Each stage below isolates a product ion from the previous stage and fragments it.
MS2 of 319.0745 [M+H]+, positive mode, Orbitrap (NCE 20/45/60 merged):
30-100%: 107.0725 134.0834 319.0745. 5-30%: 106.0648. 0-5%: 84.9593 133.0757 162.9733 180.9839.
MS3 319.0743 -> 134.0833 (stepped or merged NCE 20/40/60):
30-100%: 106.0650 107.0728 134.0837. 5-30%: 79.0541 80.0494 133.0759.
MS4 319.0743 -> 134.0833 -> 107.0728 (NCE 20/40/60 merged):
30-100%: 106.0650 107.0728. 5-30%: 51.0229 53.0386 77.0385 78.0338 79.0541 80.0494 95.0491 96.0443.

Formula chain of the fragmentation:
C15H15N2O4S+ -(C7H5O4S)-> C8H10N2+ -(CHN)-> C7H9N+
Neutral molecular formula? C15H14N2O4S
Give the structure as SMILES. O=S(=O)(Nc1cnc2c(c1)CCC2)c1cccc2c1OCO2
